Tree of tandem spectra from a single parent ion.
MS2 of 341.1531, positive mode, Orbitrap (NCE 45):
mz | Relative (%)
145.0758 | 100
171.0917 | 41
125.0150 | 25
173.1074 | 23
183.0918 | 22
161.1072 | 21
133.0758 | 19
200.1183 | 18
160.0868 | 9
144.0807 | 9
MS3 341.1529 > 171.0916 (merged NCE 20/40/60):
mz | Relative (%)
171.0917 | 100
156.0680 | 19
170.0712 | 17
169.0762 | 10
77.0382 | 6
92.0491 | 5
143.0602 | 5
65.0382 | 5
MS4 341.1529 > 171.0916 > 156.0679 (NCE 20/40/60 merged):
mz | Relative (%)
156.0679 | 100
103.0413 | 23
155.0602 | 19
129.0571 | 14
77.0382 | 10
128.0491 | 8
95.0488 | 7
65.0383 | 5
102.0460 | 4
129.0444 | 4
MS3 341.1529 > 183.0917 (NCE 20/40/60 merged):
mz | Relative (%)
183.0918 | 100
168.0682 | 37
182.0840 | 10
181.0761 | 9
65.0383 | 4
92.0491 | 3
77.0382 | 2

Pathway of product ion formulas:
C19H22ClN4+ -(C8H11ClN2)-> C11H11N2+ -(CH3)-> C10H8N2+
C19H22ClN4+ -(C7H11ClN2)-> C12H11N2+
Adduct	[M+H]+
Formula	C19H21ClN4
Smiles	Clc1cccc(CN=C2Nc3ccccc3NC23CCNCC3)c1
Name	Liproxstatin-1
